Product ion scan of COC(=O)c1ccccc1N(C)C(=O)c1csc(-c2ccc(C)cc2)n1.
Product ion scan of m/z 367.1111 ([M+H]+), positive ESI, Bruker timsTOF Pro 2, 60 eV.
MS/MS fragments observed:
91.0547 21 C7H7+
103.0547 14
117.0576 21 C8H7N+
123.0268 6
130.0655 94
140.0501 7
142.0654 11
147.0267 24
159.0140 36 C9H5NS+
173.0297 6 C10H7NS+
174.0376 100 C10H8NS+
202.0326 28 C11H8NOS+
CCS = 183.9
